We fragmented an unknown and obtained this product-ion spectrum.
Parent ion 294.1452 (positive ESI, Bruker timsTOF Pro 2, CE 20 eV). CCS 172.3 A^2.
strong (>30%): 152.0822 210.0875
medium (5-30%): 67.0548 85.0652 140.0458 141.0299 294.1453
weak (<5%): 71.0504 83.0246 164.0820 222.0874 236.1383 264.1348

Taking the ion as [M+H]+, the neutral mass is 294.1452 - 1.0073 = 293.1379 Da.
20 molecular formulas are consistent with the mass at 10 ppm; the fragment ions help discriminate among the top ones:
C14H19N3O4 +1.3 ppm, 100%
C12H24NO5P -4.4 ppm, 100%
C8H20N7O3P +4.8 ppm, 99%
Fragment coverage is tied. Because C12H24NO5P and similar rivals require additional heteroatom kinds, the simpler C14H19N3O4 is chosen (+1.3 ppm; RDBE 7).
Assign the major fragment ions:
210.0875 C9H12N3O3+, loss of C5H8O
152.0822 C7H10N3O+, loss of C7H10O3
140.0458 C5H6N3O2+, loss of C9H14O2
85.0652 C5H9O+, loss of C9H11N3O3
67.0548 C5H7+, loss of C9H13N3O4
This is 5-[(oxan-4-yloxy)methyl]-3-(2-propyl-1,3-oxazol-4-yl)-1,2,4-oxadiazole (C14H19N3O4): CCCc1nc(-c2noc(COC3CCOCC3)n2)co1
